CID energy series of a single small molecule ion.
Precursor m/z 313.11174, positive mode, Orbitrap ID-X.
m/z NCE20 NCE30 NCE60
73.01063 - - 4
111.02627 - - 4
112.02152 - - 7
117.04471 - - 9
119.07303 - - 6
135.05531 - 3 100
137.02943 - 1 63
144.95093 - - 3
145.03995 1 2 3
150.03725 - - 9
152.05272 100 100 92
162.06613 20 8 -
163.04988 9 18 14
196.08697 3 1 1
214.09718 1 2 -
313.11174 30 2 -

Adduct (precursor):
[M+H]+
Formula:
C16H16N4OS
Suggested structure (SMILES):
Cc1csc(C2CCCN2C(=O)c2ccc3cc[nH]c3n2)n1
